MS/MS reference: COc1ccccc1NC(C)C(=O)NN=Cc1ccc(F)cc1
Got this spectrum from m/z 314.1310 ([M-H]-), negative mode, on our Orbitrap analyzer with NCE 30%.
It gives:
{"Mz": [41.998, 107.037, 109.045, 122.060, 134.061, 137.051, 143.061, 148.076, 159.056, 161.071, 173.071, 177.066, 191.062, 193.097, 314.130], "RelativeIntensity": [33, 5, 8, 7, 4, 63, 4, 3, 2, 25, 2, 29, 6, 100, 48]}
